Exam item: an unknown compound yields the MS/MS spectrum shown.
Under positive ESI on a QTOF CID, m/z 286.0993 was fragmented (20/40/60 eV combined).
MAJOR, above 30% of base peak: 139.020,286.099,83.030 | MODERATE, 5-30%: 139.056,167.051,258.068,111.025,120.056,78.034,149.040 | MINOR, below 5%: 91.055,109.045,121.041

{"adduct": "[M+H]+", "neutral_mass": "285.0914", "precursor_ion": "C15H13FN3O2+", "fragments": "258.068 C13H9FN3O2+, 139.056 C8H8FO+, 83.030 C5H4F+", "neutral_losses": "C2H4 (ethylene) to 258.068", "diagnostic_ions": "109.045 = fluorobenzyl", "formula": "C15H12FN3O2", "rdbe": "11", "groups": "benzene ring; pyridine; aryl fluoride", "name": "2-[5-(2-ethoxy-3-fluorophenyl)-1,2,4-oxadiazol-3-yl]pyridine", "smiles": "CCOc1c(F)cccc1-c1nc(-c2ccccn2)no1"}
